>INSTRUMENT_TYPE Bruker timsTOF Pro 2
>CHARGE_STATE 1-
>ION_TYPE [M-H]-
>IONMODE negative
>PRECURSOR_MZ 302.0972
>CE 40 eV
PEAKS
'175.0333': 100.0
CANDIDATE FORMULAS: C15H17N3O2S (+1.1 ppm), C10H17F4N3OS (+5.4 ppm), C9H19F2N3O4S (-6.5 ppm), C7H16ClF2N7O2 (+7.5 ppm); 45 CHNOPSFCl formulas within 10 ppm
FORMULA: C15H17N3O2S
FRAGMENTS: 175.0333 C9H7N2S-
SMILES: O=C(NCC(O)C1CC1)Nc1cc(-c2ccccc2)ns1
